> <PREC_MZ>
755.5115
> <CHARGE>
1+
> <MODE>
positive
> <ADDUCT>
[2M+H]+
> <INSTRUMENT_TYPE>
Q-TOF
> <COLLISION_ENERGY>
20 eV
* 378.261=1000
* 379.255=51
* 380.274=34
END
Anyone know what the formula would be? C18H31N7O2.
